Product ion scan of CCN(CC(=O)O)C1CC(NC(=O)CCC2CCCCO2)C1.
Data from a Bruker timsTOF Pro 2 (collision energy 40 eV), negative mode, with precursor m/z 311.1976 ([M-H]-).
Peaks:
**s (> 30 %)** 102.056
**m (5–30 %)** 128.075,154.086,156.103,182.118,208.134,311.202
Ion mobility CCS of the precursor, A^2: 175.9
